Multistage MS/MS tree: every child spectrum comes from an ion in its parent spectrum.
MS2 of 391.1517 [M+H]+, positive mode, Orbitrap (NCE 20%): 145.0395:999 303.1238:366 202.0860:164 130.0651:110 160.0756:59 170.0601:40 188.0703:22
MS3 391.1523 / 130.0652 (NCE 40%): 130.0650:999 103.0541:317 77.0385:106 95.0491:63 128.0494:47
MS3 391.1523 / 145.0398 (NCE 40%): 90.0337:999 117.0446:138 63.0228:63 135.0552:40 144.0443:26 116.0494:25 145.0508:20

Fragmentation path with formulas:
C20H19N6O3+, minus C11H11N5O3 gives C9H8N+
Question: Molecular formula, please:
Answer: C20H18N6O3
Question: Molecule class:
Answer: Benzoic acids and derivatives
Question: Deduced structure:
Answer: COC(=O)C(Cc1c[nH]c2ccccc12)NC(=O)c1cccc(-n2cnnn2)c1
